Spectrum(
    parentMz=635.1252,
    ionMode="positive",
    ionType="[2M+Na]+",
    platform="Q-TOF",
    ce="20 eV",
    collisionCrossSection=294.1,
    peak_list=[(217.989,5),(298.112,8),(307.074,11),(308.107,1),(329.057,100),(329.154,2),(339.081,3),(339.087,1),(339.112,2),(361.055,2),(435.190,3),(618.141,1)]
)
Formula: C14H14N2O4S
